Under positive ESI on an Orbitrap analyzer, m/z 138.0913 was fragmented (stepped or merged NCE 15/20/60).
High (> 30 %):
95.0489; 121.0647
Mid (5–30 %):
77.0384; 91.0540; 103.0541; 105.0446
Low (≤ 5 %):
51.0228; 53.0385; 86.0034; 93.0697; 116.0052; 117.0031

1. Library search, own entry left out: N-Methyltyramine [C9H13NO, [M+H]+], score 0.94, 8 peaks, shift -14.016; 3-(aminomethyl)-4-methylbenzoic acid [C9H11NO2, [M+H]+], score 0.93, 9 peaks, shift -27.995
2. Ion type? [M+H]+
3. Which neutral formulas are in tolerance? C8H11NO (-0.3 ppm)
4. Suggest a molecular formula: C8H11NO
5. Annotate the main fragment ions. 121.0647 C8H9O+; 95.0489 C6H7O+; 91.0540 C7H7+
6. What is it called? tyramine
7. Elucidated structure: NCCc1ccc(O)cc1
8. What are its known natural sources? Desmodium triflorum, Senegalia berlandieri, Nicotiana tabacum and 30 more
